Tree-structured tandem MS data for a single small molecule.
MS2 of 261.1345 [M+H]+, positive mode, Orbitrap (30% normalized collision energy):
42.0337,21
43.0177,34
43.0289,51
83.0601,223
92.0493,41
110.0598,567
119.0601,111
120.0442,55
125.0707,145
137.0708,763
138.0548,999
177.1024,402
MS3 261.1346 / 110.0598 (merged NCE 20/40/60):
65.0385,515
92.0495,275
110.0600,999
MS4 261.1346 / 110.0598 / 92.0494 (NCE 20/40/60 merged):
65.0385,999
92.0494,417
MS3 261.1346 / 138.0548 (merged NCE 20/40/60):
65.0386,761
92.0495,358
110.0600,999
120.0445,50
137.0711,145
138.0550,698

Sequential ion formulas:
C13H17N4O2+, minus C7H9N3O gives C6H8NO+, minus H2O gives C6H6N+
Question: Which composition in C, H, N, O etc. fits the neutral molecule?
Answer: C13H16N4O2
Question: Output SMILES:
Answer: Cc1cccc(C(=O)NC(C)(C)c2noc(C)n2)n1
